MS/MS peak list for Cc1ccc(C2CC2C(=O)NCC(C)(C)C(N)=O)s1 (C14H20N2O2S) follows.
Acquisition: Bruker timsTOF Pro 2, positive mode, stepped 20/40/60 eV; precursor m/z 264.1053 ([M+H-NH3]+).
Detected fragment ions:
mz_array = { 165.037, 137.042, 150.014, 132.057, 131.050, 103.055, 236.110, 147.027 };
intensity_array = { 100.0, 51.4, 36.2, 24.6, 21.3, 20.1, 20.0, 17.3 };
CCS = 167.4
